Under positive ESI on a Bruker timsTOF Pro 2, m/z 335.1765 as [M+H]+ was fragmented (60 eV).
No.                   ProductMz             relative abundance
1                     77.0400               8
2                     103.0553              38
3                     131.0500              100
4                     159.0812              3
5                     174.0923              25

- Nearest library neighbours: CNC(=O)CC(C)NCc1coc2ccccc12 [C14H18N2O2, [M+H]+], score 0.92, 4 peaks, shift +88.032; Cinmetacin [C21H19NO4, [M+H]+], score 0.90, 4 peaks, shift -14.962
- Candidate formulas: C19H27O3P (-1.7 ppm), C12H24FN6O2P (+2.9 ppm), C21H22N2O2 (+3.3 ppm); 38 CHNOPSFCl formulas within 10 ppm
- So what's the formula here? C21H22N2O2
- Assign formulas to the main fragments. 174.0923 C11H12NO+, 131.0500 C9H7O+, 103.0553 C8H7+
- Give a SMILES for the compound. C1CCC1c1ccc(C(=O)N2CCNC(=O)C2c2ccccc2)cc1
